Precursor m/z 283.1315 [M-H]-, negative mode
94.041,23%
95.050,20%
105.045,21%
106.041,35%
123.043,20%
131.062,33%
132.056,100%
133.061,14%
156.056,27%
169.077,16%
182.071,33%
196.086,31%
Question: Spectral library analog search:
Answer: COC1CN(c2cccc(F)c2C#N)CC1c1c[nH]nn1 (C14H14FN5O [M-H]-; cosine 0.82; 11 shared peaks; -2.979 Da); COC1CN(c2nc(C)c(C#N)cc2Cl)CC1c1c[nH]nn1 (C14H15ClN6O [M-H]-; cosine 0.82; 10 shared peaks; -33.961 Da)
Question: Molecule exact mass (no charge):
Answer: 284.1386
Question: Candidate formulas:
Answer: C14H16N6O (+0.8 ppm), C19H18F2 (+3.9 ppm), C18H20O3 (-8.7 ppm); 25 CHNOPSFCl formulas within 10 ppm
Question: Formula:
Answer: C14H16N6O
Question: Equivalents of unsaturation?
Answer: 10
Question: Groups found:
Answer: methoxy, nitrile, pyridine, pyrrolidine
Question: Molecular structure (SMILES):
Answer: COC1CN(c2nccc(C)c2C#N)CC1c1c[nH]nn1
Question: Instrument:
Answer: Bruker timsTOF Pro 2
Question: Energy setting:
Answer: 40 eV
Question: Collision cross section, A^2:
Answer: 174.3
